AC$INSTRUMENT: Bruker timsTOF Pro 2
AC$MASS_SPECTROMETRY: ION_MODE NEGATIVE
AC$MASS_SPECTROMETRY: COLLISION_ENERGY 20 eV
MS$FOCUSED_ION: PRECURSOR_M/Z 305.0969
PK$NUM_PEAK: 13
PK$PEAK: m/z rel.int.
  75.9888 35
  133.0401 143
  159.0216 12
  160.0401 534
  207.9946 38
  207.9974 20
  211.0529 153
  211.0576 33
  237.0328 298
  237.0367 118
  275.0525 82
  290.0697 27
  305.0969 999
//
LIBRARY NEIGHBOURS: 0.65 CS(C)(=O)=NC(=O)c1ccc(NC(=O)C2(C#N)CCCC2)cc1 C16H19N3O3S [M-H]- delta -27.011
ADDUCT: [M-H]-
CANDIDATE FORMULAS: C9H17F3N2O6 (+1.0 ppm), C15H18N2O3S (+1.2 ppm), C12H19FN2O4S (-2.5 ppm), C8H21ClFN4O3P (+5.9 ppm), C9H20F2N2O5S (-6.3 ppm); 52 CHNOPSFCl formulas within 10 ppm
FORMULA: C15H18N2O3S
SMILES: C#CCCCC(=O)Nc1ccc(C(=O)N=S(C)(C)=O)cc1
